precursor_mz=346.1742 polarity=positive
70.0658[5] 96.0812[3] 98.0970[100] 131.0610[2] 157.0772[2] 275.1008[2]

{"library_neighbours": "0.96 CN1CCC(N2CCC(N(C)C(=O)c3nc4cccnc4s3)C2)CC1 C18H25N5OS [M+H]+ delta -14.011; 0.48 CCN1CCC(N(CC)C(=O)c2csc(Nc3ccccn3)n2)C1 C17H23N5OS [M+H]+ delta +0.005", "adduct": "[M+H]+", "formula": "C16H22F3N3O2", "groups": "amide, tertiary amine, aniline nitrogen, benzene ring, piperidine, trifluoromethyl", "name": "N-{2-[(1-methylpiperidin-4-yl)amino]phenyl}-2-(2,2,2-trifluoroethoxy)acetamide", "smiles": "CN1CCC(Nc2ccccc2NC(=O)COCC(F)(F)F)CC1", "instrument": "Bruker timsTOF Pro 2", "collision_energy": "40 eV", "ccs": "175.0"}
